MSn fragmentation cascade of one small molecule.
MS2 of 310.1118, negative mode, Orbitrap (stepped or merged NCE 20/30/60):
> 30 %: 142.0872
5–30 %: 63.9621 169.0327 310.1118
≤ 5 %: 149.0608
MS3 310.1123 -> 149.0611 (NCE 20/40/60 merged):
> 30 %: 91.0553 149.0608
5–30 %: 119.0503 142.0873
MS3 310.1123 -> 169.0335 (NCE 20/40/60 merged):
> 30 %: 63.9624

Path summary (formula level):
C15H20NO4S- -(C7H11NO2)-> C8H9O2S-
What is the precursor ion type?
[M-H]-
MolecularFormula:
C15H21NO4S
Can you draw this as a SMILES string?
CCC1(C(=O)O)CCCN1S(=O)(=O)Cc1cccc(C)c1
